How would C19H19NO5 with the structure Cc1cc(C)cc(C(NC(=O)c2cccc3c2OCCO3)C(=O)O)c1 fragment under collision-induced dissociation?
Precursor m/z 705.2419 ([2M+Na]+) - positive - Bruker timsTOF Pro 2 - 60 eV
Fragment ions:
157.0619   7 "C9H10NaO+"
185.0582   13 "C10H10NaO2+"
202.0476   100 "C9H9NNaO3+"
203.0334   44 "C11H7O4+"
364.1151   43 "C19H19NNaO5+"
CCS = 265.7
